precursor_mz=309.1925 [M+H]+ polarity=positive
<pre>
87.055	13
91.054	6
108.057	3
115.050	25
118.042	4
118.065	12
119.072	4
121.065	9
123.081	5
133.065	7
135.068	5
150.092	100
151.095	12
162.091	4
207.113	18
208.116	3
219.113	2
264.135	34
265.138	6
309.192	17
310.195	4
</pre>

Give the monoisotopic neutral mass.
308.1848
Formula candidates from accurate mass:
C15H24N4O3 (+1.2 ppm), C15H32O2S2 (+2.8 ppm), C13H29N2O4P (-4.1 ppm), C13H21FN8 (-6.8 ppm); 16 CHNOPSFCl formulas within 10 ppm
Neutral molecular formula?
C15H24N4O3
Write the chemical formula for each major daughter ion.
264.135 C13H18N3O3+; 207.113 C11H15N2O2+; 150.092 C9H12NO+; 115.050 C4H7N2O2+; 87.055 C3H7N2O+
Compound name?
2-amino-N-({[2-(dimethylamino)-2-(3-methoxyphenyl)ethyl]carbamoyl}methyl)acetamide
Please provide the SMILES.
COc1cccc(C(CNC(=O)CNC(=O)CN)N(C)C)c1
Instrument:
Bruker timsTOF Pro 2
CE:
stepped 20/40/60 eV
Collision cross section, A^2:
171.5
